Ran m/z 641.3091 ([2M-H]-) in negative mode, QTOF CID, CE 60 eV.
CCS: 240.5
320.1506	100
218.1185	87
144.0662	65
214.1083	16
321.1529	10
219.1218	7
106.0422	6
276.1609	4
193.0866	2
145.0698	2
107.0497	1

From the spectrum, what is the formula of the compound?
C17H23NO5
Fragment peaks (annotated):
320.1506 C17H22NO5-; 276.1609 C16H22NO3-; 218.1185 C13H16NO2-; 214.1083 C10H16NO4-; 144.0662 C6H10NO3-; 106.0422 C7H6O-
Which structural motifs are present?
carboxylic acid, amide, phenol, benzene ring, morpholine
SMILES:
CC(C)(Cc1ccc(O)cc1)C(=O)N1CCOC(C)(C(=O)O)C1
